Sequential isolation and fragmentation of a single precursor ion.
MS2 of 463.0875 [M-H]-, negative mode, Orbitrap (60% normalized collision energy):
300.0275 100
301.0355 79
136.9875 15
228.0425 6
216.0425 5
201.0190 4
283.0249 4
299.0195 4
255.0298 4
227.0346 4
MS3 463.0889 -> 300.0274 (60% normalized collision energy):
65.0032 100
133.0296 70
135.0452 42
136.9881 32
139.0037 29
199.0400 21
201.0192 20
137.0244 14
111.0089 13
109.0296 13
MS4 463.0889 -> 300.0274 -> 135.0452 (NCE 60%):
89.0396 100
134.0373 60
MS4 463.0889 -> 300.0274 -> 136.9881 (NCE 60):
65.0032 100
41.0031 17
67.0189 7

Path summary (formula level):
C21H19O12- -(C6H11O5)-> C15H8O7- -(C7HO5)-> C8H7O2-
Q: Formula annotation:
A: C21H20O12
Q: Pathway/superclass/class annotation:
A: Shikimates and Phenylpropanoids; Flavonoids
Q: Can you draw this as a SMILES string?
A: O=c1cc(-c2ccc(O)c(O)c2)oc2cc(OC3OC(CO)C(O)C(O)C3O)c(O)c(O)c12
Q: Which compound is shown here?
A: 6-Hydroxyluteolin 7-glucoside
